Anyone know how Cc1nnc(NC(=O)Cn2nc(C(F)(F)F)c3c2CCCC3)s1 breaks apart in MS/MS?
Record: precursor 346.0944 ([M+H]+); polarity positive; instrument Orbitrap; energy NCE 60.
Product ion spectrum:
ProductMz, I(rel)
75.0011, 0.28
99.0012, 0.16
116.0277, 0.91
128.0278, 0.10
132.0682, 0.17
133.0761, 0.14
136.0558, 0.13
156.0619, 0.25
163.0666, 0.18
183.0730, 1.00
201.0834, 0.10
203.0790, 0.69
